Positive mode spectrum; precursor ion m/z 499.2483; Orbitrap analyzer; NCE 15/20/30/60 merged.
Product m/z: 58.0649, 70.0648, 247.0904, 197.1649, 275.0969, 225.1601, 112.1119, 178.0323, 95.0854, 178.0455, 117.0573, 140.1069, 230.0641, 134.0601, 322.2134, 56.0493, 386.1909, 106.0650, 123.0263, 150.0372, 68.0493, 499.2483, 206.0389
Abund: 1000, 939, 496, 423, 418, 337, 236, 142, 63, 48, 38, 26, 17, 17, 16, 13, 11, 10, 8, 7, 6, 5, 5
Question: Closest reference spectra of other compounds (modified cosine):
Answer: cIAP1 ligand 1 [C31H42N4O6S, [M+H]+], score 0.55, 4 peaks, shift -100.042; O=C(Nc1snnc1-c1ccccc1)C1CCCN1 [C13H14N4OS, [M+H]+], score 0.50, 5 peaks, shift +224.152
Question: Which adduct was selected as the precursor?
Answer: [M+H]+
Question: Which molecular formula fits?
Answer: C25H34N6O3S
Question: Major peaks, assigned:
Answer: 197.1649 C11H21N2O+, 70.0648 C4H8N+, 58.0649 C3H8N+
Question: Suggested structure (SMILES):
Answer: CNC(C)C(=O)NC(C(=O)N1CCCC1C(=O)Nc1snnc1-c1ccccc1)C1CCCCC1
